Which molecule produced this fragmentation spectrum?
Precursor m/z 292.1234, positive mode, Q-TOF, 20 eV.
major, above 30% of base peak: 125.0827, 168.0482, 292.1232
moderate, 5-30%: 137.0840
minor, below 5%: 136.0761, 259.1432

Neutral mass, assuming [M+H]+: 292.1234 - 1.0073 = 291.1161 Da.
Q: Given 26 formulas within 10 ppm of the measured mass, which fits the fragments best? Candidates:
C13H17N5OS +2.6 ppm, 100%
C12H21NO5S +7.1 ppm, 100%
C10H21N5OS2 -9.0 ppm, 100%
Candidates C13H17N5OS and C12H21NO5S explain the spectrum equally; C13H17N5OS is correct (+2.6 ppm, RDBE 8).
Identify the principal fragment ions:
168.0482 C8H10NOS+, loss of C5H8N4
136.0761 C8H10NO+, loss of C5H8N4S
125.0827 C5H9N4+, loss of C8H9NOS
Fragment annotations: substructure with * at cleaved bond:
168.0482 *SCc1cc(OC)c(C)cn1
136.0761 *Cc1cc(OC)c(C)cn1
125.0827 *c1nnc(N)n1CC=C
Final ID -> n1nc(SCc2cc(OC)c(C)cn2)n(CC=C)c1N | C13H17N5OS
